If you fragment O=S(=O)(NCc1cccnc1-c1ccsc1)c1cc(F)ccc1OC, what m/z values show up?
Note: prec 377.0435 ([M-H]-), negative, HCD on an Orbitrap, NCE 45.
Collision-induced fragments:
peak_mz,rel_int
56.9798,34
63.9618,60
64.9697,311
77.9649,35
95.0296,879
111.0245,54
123.0245,91
125.0276,279
125.0400,643
126.0115,105
134.0062,41
158.9913,190
160.0218,350
169.0295,60
174.9860,45
185.0171,37
187.0326,215
189.0017,423
189.0481,66
204.0125,1000
